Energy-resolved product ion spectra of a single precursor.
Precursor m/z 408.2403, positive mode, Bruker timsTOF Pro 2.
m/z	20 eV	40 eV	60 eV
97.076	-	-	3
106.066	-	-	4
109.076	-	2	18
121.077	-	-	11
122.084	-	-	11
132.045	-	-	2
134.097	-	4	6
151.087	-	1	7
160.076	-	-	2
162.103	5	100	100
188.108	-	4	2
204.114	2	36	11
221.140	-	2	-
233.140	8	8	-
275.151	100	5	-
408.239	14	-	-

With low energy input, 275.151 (C14H19N4O2+) is the prominent product ion; with high energy input, 162.103 (C9H12N3+) is.
Name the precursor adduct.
[M+H]+
For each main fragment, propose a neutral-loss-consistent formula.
275.151 C14H19N4O2+; 204.114 C11H14N3O+; 162.103 C9H12N3+; 122.084 C7H10N2+; 121.077 C7H9N2+; 109.076 C6H9N2+
Determine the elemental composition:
C23H29N5O2
Q: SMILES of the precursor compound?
Cc1nn(CCC#N)c(C)c1CCC(=O)NCCC(=O)N1CCCc2ccccc21
